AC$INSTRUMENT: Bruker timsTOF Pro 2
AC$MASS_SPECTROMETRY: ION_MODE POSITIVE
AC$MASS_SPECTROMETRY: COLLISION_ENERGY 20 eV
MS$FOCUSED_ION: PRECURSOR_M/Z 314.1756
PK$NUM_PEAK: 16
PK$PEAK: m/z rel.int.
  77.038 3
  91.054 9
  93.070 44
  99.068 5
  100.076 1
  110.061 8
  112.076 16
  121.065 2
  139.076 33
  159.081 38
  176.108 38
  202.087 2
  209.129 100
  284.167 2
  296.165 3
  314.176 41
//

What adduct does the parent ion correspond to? [M+H]+. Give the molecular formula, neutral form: C19H23NO3. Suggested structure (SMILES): C#CCOc1ccc(CCNC(=O)C2CC23CCOCC3)cc1.
